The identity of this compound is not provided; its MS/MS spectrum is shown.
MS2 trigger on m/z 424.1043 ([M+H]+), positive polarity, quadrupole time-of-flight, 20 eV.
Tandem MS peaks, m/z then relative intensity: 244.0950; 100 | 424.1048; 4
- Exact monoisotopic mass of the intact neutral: 423.0961
- Precursor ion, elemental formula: C20H18ClF3N3O2+
- What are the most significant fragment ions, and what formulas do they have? 244.0950 C12H13F3NO+
- m/z 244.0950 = C12H13F3NO+
- Mass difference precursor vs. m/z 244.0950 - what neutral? C8H5ClN2O
- Which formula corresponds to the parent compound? C20H17ClF3N3O2
- Number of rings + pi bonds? 12
- Which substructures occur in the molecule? tertiary amine, benzene ring, morpholine, trifluoromethyl, aryl chloride
- Propose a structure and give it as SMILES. FC(F)(F)c1ccc(C2CN(Cc3nc(-c4cccc(Cl)c4)no3)CCO2)cc1
